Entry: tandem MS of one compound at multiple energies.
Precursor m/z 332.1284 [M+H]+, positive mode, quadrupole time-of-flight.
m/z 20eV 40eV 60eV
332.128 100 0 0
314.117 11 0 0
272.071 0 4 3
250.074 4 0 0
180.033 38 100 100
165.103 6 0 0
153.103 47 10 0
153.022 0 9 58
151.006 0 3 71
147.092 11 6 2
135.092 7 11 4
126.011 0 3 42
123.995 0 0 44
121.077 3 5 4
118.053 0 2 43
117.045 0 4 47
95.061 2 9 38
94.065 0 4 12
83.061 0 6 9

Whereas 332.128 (C16H19ClN5O+) is the most intense fragment under gentle conditions, 180.033 (C8H7ClN3+) prevails under harsh ones.
Question: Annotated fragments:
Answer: 314.117 C16H17ClN5+, 180.033 C8H7ClN3+, 153.103 C8H13N2O+, 153.022 C7H6ClN2+, 151.006 C7H4ClN2+, 147.092 C9H11N2+, 135.092 C8H11N2+, 126.011 C6H5ClN+
Question: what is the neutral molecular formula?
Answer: C16H18ClN5O
Question: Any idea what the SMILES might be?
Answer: C1(c2cnn(C)c2)CN(c2ncc(Cl)c(C)c2C#N)CC1CO
